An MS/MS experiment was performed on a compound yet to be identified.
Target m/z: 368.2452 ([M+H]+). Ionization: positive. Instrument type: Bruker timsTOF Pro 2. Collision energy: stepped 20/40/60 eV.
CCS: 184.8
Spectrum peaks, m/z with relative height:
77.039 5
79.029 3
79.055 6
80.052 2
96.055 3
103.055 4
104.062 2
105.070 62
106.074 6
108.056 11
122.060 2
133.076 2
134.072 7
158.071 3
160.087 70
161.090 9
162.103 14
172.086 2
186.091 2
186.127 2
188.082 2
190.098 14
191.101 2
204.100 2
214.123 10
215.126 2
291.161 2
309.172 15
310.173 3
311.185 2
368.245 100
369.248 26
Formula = C21H29N5O
Groups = amide; tertiary amine; aniline nitrogen; benzene ring; piperidine; pyrimidine
Smiles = CCN(C)Cc1cccc(CNC(=O)C2CCN(c3ncccn3)CC2)c1
Name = N-[(3-{[ethyl(methyl)amino]methyl}phenyl)methyl]-1-(pyrimidin-2-yl)piperidine-4-carboxamide
